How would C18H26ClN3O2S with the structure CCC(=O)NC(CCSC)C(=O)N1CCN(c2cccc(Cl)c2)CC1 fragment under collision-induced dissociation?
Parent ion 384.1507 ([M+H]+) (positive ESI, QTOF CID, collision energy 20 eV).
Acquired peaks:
+ (below 5%):
112.076 [C6H10NO+]
++ (5-30%):
104.053 [C4H10NS+] 160.080 [C7H14NOS+] 188.074 [C8H14NO2S+]
+++ (above 30% of base peak):
197.085 [C10H14ClN2+]
